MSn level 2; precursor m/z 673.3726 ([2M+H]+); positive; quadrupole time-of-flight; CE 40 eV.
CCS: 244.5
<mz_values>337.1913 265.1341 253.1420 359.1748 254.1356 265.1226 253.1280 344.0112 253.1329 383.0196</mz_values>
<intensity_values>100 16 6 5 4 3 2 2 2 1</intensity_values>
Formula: C21H24N2O2
Fragments: 337.1913 C21H25N2O2+; 265.1341 C17H17N2O+
Smiles: c1c(NC2CCOCC2)ccc2c1N(C(=O)Cc1ccccc1)CC2
